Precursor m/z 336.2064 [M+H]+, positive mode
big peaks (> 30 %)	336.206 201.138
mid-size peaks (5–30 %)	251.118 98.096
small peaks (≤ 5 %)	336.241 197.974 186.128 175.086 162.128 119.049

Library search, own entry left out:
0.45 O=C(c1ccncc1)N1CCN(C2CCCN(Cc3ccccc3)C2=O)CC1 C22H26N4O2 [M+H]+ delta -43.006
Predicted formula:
C21H25N3O
MS2 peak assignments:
251.118 C16H15N2O+; 201.138 C13H17N2+; 119.049 C8H7O+
Annotation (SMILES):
CC(=NNC(=O)c1ccccc1C)c1ccc(N2CCCCC2)cc1
MS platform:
Orbitrap ID-X
Energy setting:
NCE 20
